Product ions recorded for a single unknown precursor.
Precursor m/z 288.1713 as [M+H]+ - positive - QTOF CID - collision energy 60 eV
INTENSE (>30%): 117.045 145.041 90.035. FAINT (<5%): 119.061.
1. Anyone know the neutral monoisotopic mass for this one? 287.1634
2. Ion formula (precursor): C16H22N3O2+
3. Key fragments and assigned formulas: 145.041 C8H5N2O+, 117.045 C7H5N2+
4. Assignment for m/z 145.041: C8H5N2O+
5. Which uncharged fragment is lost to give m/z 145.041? C8H17NO
6. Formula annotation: C16H21N3O2
7. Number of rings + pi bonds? 8
8. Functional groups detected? amide, alcohol, pyridine
9. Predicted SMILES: CC1CCC(O)(CNC(=O)c2cc3cccnc3[nH]2)CC1
10. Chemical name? N-[(1-hydroxy-4-methylcyclohexyl)methyl]-1H-pyrrolo[2,3-b]pyridine-2-carboxamide
